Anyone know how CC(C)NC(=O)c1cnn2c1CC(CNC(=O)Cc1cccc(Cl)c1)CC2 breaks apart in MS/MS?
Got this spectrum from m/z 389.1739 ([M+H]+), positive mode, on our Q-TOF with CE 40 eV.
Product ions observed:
strong (>30%): 161.0722 312.0911 330.1016
medium (5-30%): 125.0163 133.0770 178.0983 179.0821 205.0853 244.0535 284.0962 304.1220 313.0867
weak (<5%): 135.0925 152.1187 283.0644 284.0610 285.0798
